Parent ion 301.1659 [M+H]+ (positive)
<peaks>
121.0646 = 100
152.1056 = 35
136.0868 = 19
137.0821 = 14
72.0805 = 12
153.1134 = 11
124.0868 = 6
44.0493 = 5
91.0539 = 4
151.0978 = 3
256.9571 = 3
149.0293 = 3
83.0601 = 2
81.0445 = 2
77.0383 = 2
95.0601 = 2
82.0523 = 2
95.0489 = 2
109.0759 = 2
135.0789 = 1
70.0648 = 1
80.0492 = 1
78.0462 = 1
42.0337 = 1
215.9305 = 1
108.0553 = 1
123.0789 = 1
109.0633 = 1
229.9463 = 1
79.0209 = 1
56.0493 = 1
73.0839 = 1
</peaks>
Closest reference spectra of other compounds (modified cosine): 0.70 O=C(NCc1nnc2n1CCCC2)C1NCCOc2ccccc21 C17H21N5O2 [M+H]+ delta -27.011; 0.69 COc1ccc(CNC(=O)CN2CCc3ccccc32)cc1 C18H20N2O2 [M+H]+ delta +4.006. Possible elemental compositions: C16H20N4O2 (0.0 ppm), C12H25FO7 (+0.6 ppm), C8H22ClFN8O (-1.0 ppm), C8H24N6O4S (+2.2 ppm), C10H26Cl2N6 (-3.3 ppm); 13 CHNOPSFCl formulas within 5 ppm. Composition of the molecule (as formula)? C16H20N4O2. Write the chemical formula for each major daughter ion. 152.1056 C7H12N4+, 136.0868 C7H10N3+, 121.0646 C8H9O+. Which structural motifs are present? amide, methoxy, benzene ring, pyrimidine. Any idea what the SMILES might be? COc1ccc(CC(=O)NCc2ccnc(N(C)C)n2)cc1. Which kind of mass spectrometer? Orbitrap ID-X. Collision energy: NCE 60%.
